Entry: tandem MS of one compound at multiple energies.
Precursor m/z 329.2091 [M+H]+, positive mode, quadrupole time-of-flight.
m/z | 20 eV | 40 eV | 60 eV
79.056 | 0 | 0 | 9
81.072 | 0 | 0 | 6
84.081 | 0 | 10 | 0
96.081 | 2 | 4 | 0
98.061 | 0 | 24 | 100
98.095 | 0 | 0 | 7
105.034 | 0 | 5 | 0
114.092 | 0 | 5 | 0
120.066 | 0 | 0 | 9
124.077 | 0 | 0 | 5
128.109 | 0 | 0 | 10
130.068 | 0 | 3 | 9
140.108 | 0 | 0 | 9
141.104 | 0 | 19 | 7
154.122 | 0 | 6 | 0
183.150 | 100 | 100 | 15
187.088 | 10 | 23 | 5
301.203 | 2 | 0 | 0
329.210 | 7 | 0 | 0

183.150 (C10H19N2O+) dominates at low energy and 98.061 (C5H8NO+) at high energy.
Annotated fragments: 183.150 C10H19N2O+, 141.104 C7H13N2O+, 98.061 C5H8NO+
Anyone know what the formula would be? C17H24N6O
What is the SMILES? CC1CC(N)CCN1C(=O)CCCn1nnc(-c2ccccc2)n1
